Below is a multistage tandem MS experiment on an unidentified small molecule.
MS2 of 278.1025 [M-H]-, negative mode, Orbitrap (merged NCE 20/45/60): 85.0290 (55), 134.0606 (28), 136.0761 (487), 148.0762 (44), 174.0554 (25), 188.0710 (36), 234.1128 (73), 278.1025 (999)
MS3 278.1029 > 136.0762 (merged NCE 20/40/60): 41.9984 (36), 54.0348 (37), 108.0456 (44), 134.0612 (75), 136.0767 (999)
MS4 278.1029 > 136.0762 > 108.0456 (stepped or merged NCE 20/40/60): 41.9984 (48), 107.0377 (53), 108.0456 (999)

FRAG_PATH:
C14H16NO5- -(C6H6O4)-> C8H10NO- -(C2H4)-> C6H6NO-
Top-ranked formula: C14H17NO5. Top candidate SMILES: Cc1ccc(NC(=O)C2CCC(C(=O)O)O2)c(C)c1O.
